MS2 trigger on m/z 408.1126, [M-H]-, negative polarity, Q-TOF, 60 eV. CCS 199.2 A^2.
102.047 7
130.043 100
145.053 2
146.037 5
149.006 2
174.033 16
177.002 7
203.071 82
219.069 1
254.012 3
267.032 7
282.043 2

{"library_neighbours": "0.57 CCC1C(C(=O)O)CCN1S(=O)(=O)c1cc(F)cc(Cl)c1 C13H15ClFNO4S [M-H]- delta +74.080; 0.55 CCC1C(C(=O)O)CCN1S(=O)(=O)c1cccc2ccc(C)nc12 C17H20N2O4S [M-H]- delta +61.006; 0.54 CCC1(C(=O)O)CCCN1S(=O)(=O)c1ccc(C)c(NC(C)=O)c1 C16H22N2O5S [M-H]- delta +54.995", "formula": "C19H23NO7S", "precursor_ion": "C19H22NO7S-", "fragments": "267.032 C12H11O5S-; 203.071 C12H11O3-; 177.002 C9H5O2S-; 146.037 C9H6O2-; 130.043 C9H6O-; 102.047 C8H6-", "smiles": "CCOC(=O)c1oc2ccc(S(=O)(=O)N3CCCCCC3C(=O)O)cc2c1C"}
